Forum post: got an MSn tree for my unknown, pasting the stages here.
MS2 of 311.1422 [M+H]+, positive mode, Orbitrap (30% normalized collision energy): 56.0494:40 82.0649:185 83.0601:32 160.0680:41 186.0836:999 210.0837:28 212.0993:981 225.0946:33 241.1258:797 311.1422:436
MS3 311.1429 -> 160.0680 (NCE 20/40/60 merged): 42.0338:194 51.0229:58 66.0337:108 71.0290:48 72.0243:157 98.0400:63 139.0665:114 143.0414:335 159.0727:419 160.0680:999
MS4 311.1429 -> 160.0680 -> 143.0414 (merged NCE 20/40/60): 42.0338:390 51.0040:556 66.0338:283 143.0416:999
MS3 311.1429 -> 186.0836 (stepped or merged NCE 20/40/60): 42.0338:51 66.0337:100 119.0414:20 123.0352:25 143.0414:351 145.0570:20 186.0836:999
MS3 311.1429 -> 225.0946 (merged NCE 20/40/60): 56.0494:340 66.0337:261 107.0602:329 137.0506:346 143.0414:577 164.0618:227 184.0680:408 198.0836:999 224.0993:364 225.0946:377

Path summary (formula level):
C13H17F2N6O+ -(C7H9N3O)-> C6H8F2N3+ -(H3N)-> C6H5F2N2+
C13H17F2N6O+ -(C5H7N3O)-> C8H10F2N3+
C13H17F2N6O+ -(C3H6N2O)-> C10H11F2N4+
Write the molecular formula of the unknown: C13H16F2N6O
Structure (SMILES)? FC(F)c1cc(N2CCN(Cc3ncon3)CC2)nc(C)n1
